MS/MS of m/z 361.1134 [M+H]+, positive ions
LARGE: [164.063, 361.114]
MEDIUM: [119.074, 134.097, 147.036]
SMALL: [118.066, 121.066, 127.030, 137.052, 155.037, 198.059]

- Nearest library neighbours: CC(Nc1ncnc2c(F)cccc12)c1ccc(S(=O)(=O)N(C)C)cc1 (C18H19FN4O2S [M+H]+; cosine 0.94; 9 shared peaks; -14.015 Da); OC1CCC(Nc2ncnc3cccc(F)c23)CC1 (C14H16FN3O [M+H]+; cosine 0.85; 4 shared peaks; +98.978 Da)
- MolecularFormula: C17H17FN4O2S
- Looking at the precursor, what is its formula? C17H18FN4O2S+
- Which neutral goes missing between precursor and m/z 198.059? C8H6FN3
- Give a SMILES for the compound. c1(C(C)Nc2ncnc3c(F)cccc23)ccc(S(=O)(=O)NC)cc1
- MS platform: Bruker timsTOF Pro 2
- CE: 20/40/60 eV combined
- CCS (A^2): 190.4
